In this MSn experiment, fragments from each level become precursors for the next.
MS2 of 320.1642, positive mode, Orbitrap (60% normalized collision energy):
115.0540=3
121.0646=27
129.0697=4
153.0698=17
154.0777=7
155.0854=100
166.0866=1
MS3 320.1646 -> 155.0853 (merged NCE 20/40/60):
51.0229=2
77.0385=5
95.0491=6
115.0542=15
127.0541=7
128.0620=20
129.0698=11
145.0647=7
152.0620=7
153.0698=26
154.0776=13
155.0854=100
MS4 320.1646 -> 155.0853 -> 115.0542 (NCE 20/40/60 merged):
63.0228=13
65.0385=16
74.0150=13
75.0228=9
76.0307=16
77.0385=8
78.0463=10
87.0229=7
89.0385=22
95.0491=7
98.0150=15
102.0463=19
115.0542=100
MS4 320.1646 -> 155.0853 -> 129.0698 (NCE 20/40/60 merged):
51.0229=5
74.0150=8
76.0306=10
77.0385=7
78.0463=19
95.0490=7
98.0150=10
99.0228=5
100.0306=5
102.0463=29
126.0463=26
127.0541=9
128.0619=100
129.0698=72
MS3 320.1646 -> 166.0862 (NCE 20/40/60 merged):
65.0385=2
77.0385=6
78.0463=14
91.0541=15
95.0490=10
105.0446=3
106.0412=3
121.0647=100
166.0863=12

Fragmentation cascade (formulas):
C21H22NO2+ -(C9H11NO2)-> C12H11+ -(C3H4)-> C9H7+
C21H22NO2+ -(C9H11NO2)-> C12H11+ -(C2H2)-> C10H9+
C21H22NO2+ -(C12H10)-> C9H12NO2+
1. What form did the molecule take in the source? [M+H]+
2. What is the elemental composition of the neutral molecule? C21H21NO2
3. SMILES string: c1(OC)ccc(CC(=O)NC(C)c2ccc3ccccc3c2)cc1
